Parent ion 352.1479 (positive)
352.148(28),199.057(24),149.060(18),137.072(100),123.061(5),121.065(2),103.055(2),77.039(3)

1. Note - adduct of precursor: [M+H]+
2. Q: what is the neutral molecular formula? C17H19F2N3O3
3. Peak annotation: 199.057 C10H9F2O2+
4. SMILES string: Cc1cc(C(=O)NCc2cc3n(n2)CCCO3)cc(C)c1OC(F)F
5. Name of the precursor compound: 4-(difluoromethoxy)-3,5-dimethyl-N-({5H,6H,7H-pyrazolo[3,2-b][1,3]oxazin-2-yl}methyl)benzamide
6. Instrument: Bruker timsTOF Pro 2
7. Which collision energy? stepped 20/40/60 eV
